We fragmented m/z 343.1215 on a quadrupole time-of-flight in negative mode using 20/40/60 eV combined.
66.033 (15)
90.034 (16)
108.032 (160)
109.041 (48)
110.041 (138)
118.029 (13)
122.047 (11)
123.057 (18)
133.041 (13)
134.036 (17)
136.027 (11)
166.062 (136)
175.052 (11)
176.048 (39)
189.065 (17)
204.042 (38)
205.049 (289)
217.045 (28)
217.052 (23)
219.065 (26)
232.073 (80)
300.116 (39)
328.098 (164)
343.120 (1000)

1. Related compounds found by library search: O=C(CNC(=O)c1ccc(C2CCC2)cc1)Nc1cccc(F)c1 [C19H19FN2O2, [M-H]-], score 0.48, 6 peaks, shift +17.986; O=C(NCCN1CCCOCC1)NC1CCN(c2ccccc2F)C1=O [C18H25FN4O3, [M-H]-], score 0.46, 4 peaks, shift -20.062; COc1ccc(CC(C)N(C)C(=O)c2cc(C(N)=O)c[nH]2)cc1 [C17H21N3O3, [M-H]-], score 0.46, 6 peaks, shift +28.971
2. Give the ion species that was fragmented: [M-H]-
3. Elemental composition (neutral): C17H17FN4O3
4. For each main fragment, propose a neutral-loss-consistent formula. 328.098 C16H13FN4O3-; 300.116 C16H15FN3O2-; 232.073 C11H10N3O3-; 205.049 C9H7N3O3-; 166.062 C7H8N3O2-; 110.041 C6H5FN-; 109.041 C5H5N2O-; 108.032 C5H4N2O-
5. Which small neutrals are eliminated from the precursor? CH3 (a methyl radical) to 328.098; CHNO (isocyanic acid) to 300.116
6. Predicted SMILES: CN(C(=O)c1cc(C(N)=O)c[nH]1)C1CCN(c2ccccc2F)C1=O
